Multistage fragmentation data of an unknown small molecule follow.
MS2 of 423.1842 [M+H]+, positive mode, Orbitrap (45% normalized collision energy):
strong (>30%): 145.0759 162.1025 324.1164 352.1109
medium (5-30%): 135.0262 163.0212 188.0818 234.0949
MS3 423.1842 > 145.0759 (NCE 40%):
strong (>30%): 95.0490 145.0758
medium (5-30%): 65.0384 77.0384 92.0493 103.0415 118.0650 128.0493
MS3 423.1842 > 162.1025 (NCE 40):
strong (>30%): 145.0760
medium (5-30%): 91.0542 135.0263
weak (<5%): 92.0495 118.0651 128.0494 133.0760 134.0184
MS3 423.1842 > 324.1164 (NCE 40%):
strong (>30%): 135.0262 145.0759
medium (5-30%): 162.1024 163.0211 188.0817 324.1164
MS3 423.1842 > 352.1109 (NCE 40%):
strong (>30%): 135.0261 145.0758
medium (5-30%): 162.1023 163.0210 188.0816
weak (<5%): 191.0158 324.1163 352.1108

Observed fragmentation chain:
C23H27N4O2S+ -(C14H18N2O2S)-> C9H9N2+
C23H27N4O2S+ -(C14H15NO2S)-> C9H12N3+
C23H27N4O2S+ -(C5H9NO)-> C18H18N3OS+
C23H27N4O2S+ -(C4H9N)-> C19H18N3O2S+
1. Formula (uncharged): C23H26N4O2S
2. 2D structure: Cn1c(CNC(=O)C2CCc3sc(C(=O)N4CCCC4)cc3C2)nc2ccccc21
